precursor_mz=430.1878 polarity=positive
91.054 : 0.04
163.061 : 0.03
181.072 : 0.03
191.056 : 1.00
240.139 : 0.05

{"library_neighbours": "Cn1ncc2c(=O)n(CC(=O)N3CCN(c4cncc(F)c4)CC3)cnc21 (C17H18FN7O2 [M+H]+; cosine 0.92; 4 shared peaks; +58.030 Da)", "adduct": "[M+H-H2O]+", "formula": "C24H25N5O4", "fragments": "240.139 C16H18NO+, 191.056 C8H7N4O2+, 91.054 C7H7+", "diagnostic_ions": "91.054 = benzyl/tropylium", "smiles": "C(=O)(Cn1cnc2c(cnn2C)c1=O)N(Cc1ccccc1)CC(O)c1cccc(OC)c1", "instrument": "Orbitrap ID-X", "collision_energy": "20% (normalized)"}
